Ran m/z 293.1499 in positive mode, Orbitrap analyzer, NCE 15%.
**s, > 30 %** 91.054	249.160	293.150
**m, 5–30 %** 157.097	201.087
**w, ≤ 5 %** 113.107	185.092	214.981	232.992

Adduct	[M+H]+
Formula	C15H20N2O4
Smiles	O=C(O)CN1CCCN(C(=O)OCc2ccccc2)CC1
